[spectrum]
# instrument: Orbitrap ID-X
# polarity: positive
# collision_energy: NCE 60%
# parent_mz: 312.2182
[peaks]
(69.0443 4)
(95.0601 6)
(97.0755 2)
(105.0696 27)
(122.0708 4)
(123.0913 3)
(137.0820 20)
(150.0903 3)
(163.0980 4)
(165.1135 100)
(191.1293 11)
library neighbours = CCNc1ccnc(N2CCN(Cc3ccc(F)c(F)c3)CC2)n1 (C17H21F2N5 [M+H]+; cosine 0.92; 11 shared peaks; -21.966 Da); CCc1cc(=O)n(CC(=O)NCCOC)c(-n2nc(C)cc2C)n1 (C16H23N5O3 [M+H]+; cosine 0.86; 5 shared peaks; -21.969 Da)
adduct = [M+H]+
neutral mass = 311.2110
candidate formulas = C18H25N5 (-0.2 ppm), C14H30FNO5 (+0.4 ppm), C15H26FN5O (-3.9 ppm); 6 CHNOPSFCl formulas within 5 ppm
formula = C18H25N5
precursor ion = C18H26N5+
groups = tertiary amine; benzene ring; piperazine; pyrimidine
smiles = CCNc1ccnc(N2CCN(CCc3ccccc3)CC2)n1
